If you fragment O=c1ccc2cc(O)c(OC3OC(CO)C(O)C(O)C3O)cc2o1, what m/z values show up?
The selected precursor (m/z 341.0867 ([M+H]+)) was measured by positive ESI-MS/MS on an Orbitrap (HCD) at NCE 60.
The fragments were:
Tall: 123.0438 133.0281 [C8H5O2+] 179.0339 [C9H7O4+]
Medium: 135.0440 [C8H7O2+] 151.0388 [C8H7O3+]
